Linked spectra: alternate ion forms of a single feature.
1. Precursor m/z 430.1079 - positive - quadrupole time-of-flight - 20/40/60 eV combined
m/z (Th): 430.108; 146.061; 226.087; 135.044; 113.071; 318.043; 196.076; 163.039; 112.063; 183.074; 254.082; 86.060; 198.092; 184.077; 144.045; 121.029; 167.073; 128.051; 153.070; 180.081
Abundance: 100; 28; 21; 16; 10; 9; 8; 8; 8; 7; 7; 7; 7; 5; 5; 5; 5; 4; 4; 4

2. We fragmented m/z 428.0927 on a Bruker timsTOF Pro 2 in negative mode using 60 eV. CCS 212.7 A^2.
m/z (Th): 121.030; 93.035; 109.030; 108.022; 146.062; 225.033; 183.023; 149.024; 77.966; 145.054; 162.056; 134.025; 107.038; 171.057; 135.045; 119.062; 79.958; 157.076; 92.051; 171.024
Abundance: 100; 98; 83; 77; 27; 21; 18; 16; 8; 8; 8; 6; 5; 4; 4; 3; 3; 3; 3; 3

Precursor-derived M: 429.1006 from 430.1079 as [M+H]+, 429.1000 from 428.0927 as [M-H]-.
FORMULA	C20H19N3O6S
FRAGMENTS	from the [M+H]+ precursor, 318.043 C15H12NO5S+; 226.087 C14H12NO2+; 146.061 C9H8NO+; 135.044 C8H7O2+; 113.071 C5H9N2O+
SMILES	Cc1noc(NS(=O)(=O)c2ccc(NC(=O)C3COc4ccccc4O3)cc2)c1C
